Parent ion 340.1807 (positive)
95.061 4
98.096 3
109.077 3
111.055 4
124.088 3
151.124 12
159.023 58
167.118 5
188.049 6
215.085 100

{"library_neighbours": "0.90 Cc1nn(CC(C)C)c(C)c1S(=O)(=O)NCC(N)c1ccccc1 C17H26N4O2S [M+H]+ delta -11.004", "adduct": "[M+H]+", "neutral_mass": "339.1729", "candidate_formulas": "C15H25N5O2S (+1.6 ppm), C10H20F3N9O (-2.6 ppm), C14H27ClFN3O3 (+2.7 ppm), C13H27FN3O4P (+3.3 ppm), C22H26ClN (-5.8 ppm); 32 CHNOPSFCl formulas within 10 ppm", "formula": "C15H25N5O2S", "precursor_ion": "C15H26N5O2S+", "fragments": "215.085 C9H15N2O2S+, 151.124 C9H15N2+, 124.088 C6H10N3+, 95.061 C5H7N2+", "smiles": "c1ccn(CCN(C)S(=O)(=O)c2c(C)nn(CC(C)C)c2C)n1", "name": "N,3,5-trimethyl-1-(2-methylpropyl)-N-[2-(1H-pyrazol-1-yl)ethyl]-1H-pyrazole-4-sulfonamide", "instrument": "Bruker timsTOF Pro 2", "collision_energy": "40 eV", "ccs": "179.6"}
